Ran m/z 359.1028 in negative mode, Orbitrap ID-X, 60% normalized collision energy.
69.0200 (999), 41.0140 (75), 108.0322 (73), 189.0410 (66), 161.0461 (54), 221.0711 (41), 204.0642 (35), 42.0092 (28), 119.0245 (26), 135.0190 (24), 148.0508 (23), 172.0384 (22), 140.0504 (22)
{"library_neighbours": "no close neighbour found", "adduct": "[M+Cl]-", "candidate_formulas": "C16H16N6O2 (-0.2 ppm), C14H25ClO6 (-1.8 ppm), C15H20N2O6 (+3.9 ppm), C13H22F2N2O3S (+4.6 ppm); 27 CHNOPSFCl formulas within 5 ppm", "formula": "C16H16N6O2", "precursor_ion": "C16H16ClN6O2-", "smiles": "c1nnnn1C(Cc1ccccc1)C(=O)Nc1cccnc1OC"}
